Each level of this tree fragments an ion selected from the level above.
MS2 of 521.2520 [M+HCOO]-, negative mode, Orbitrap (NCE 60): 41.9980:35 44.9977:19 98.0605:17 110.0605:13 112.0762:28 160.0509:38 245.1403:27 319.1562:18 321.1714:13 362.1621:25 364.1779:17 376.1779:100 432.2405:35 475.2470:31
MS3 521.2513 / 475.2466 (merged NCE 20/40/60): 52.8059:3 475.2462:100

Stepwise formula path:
C27H33N6O5-, minus CH2O2 gives C26H31N6O3-
1. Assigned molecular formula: C26H32N6O3
2. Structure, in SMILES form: NC(=O)C1CCCN(c2ccc(C(=O)Nc3ccc(N4CCN(C(=O)C5CC5)CC4)nc3)cc2)C1
